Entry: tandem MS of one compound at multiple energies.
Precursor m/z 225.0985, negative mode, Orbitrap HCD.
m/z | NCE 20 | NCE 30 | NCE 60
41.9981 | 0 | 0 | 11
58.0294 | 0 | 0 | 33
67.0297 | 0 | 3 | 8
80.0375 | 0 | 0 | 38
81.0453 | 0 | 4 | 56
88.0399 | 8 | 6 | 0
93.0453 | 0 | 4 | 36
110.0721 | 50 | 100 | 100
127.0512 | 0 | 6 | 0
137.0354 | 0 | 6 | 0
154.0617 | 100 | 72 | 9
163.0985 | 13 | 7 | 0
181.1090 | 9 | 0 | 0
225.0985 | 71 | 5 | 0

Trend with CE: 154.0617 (C6H8N3O2-) dominant early, 110.0721 (C5H8N3-) dominant late.
- The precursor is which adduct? [M-H]-
- Formula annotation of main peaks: 163.0985 C8H11N4-, 154.0617 C6H8N3O2-, 110.0721 C5H8N3-, 93.0453 C5H5N2-, 81.0453 C4H5N2-, 80.0375 C4H4N2-, 58.0294 C2H4NO-, 41.9981 CNO-
- Formula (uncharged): C9H14N4O3
- What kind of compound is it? Peptidomimetics / Hybrid peptides
- Compound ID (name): L-Carnosine
- Deduced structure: NCCC(=O)NC(Cc1cnc[nH]1)C(=O)O
